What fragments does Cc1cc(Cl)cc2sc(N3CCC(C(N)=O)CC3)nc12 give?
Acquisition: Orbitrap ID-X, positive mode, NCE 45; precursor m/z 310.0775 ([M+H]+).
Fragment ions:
# w <5%
264.0481 [C13H13ClN2S+] 275.0406 [C14H12ClN2S+] 310.0772 [C14H17ClN3OS+]
# m 5-30%
237.0248 [C11H10ClN2S+] 293.0510 [C14H14ClN2OS+]
# s >30%
211.0090 [C9H8ClN2S+] 265.0560 [C13H14ClN2S+]
